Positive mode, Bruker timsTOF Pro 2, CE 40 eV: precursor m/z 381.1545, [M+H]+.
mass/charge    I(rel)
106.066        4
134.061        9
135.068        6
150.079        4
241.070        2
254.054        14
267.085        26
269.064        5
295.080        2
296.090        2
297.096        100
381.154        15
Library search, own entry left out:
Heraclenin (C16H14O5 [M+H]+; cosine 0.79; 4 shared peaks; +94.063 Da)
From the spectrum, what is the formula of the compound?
C18H19F3N4O2
Degree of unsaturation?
10
Enter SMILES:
CC(C)(C)C(=O)N1CCOc2ccc(Nc3nccc(C(F)(F)F)n3)cc21
Common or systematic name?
2,2-dimethyl-1-(6-{[4-(trifluoromethyl)pyrimidin-2-yl]amino}-3,4-dihydro-2H-1,4-benzoxazin-4-yl)propan-1-one
